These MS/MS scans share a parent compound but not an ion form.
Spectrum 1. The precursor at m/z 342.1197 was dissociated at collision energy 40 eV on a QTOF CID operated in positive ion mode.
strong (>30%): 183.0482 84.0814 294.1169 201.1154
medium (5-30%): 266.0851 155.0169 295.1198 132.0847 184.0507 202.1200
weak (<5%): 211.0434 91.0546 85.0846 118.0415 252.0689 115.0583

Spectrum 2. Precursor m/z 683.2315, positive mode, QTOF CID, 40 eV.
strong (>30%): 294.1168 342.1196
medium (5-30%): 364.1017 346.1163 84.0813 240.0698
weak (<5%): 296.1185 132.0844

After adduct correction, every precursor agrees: 341.1124 from 342.1197 as [M+H]+, 341.1121 from 683.2315 as [2M+H]+.
1. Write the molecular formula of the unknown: C16H23NO3S2
2. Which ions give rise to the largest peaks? from the [2M+H]+ precursor, 342.1196 C16H24NO3S2+; 294.1168 C15H20NO3S+; 240.0698 C11H14NO3S+; 84.0813 C5H10N+
3. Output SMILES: CCS(=O)(=O)c1cccc(CC(=O)N2CCCC2CSC)c1
